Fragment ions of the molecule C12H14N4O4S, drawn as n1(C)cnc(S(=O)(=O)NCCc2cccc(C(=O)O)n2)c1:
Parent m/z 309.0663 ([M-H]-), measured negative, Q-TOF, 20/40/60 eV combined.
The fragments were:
**strong (above 30% of base peak)** 92.050, 160.018, 265.077
**medium (5-30%)** 81.045, 136.040, 161.002, 201.114, 309.064
**weak (below 5%)** 208.072
